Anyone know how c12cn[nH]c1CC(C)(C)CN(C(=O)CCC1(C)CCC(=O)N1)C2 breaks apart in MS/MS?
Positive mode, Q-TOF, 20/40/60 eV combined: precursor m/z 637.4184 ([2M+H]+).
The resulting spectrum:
weak, up to 5% at m/z 137.1081 [C8H13N2+].
medium, 5 to 30% at m/z 149.1083 [C9H13N2+]	154.0873 [C8H12NO2+]	301.2036 [C17H25N4O+]	637.4183.
strong, over 30% at m/z 166.1348 [C9H16N3+]	319.2145 [C17H27N4O2+].
